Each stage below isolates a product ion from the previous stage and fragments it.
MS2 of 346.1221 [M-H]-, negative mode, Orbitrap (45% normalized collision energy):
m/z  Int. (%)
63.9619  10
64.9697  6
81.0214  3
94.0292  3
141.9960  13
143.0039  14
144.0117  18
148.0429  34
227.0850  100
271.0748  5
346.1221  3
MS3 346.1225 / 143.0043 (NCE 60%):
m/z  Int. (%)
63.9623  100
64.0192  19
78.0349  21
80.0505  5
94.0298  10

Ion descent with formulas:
C17H20N3O3S-, minus C12H15N2O gives C5H5NO2S-
Anyone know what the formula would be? C17H21N3O3S
Structure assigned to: 1-METHYL-N-PHENYL-4-(PIPERIDINE-1-SULFONYL)-1H-PYRROLE-2-CARBOXAMIDE
Structure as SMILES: Cn1cc(S(=O)(=O)N2CCCCC2)cc1C(=O)Nc1ccccc1
